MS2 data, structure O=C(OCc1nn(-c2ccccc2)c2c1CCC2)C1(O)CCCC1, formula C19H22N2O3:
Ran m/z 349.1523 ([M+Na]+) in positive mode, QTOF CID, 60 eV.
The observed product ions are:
- intermediate, 5-30%: 94.0655 / 104.0499 / 129.0693 / 142.0651 / 143.0716 / 155.0596 / 168.0812 / 170.0967 / 195.0911 / 196.0987
- dominant, above 30% of base peak: 77.0382 / 117.0573 / 128.0496 / 130.0653 / 156.0814 / 197.1076
